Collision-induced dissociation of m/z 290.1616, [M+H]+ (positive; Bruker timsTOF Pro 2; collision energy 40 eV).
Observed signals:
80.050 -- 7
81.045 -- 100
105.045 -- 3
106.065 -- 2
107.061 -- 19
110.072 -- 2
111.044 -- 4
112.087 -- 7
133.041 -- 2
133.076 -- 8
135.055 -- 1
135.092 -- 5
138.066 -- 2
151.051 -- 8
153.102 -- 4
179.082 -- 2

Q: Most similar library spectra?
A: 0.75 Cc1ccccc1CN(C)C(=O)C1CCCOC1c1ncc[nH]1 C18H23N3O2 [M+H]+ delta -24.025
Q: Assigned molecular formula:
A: C14H19N5O2
Q: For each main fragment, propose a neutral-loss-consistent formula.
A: 151.051 C7H7N2O2+, 133.076 C8H9N2+, 107.061 C6H7N2+, 81.045 C4H5N2+, 80.050 C5H6N+
Q: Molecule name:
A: (2R,3R)-N-methyl-N-[(1H-pyrazol-3-yl)methyl]-2-(1H-pyrazol-4-yl)oxane-3-carboxamide
Q: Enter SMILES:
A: CN(Cc1cc[nH]n1)C(=O)C1CCCOC1c1cn[nH]c1
